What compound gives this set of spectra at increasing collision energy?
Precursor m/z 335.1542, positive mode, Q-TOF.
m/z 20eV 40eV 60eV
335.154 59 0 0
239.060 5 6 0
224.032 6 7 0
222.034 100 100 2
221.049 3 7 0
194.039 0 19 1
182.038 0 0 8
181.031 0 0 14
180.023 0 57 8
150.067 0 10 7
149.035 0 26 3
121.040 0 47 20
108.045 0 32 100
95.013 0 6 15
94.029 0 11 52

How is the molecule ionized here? [M+H]+. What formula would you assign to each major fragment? 222.034 C9H8N3O2S+, 194.039 C8H8N3OS+, 180.023 C7H6N3OS+, 150.067 C7H8N3O+. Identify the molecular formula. C16H22N4O2S. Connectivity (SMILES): c1ccc(-c2nnc(SCC(=O)NC3CCCCCC3)n2C)o1. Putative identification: N-cycloheptyl-2-{[5-(furan-2-yl)-4-methyl-4H-1,2,4-triazol-3-yl]sulfanyl}acetamide.
